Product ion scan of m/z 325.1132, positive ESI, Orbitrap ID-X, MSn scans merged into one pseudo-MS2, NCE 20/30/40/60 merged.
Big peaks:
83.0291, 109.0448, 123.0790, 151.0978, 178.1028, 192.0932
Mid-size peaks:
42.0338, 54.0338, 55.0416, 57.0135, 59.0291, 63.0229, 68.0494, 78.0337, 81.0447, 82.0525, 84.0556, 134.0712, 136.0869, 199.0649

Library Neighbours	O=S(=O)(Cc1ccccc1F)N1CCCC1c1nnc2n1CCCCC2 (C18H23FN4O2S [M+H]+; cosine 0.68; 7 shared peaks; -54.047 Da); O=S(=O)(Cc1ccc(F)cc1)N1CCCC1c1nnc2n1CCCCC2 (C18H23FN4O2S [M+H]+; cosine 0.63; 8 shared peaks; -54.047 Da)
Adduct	[M+H]+
Formula	C14H17FN4O2S
Precursor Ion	C14H18FN4O2S+
Smiles	Cc1nc(C2CCCN2S(=O)(=O)Cc2cccc(F)c2)n[nH]1
Name	3-{1-[(3-FLUOROPHENYL)METHANESULFONYL]PYRROLIDIN-2-YL}-5-METHYL-4H-1,2,4-TRIAZOLE
